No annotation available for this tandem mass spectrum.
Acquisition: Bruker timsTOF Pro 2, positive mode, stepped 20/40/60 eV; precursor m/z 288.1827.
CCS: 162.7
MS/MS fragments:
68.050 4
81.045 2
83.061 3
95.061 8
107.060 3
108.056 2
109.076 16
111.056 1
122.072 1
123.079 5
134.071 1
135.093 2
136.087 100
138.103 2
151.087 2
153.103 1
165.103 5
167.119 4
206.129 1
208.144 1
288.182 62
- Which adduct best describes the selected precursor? [M+H]+
- Neutral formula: C15H21N5O
- Annotated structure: O1CCC(CN2CCn3ccnc3C2)C1c1nccn1C
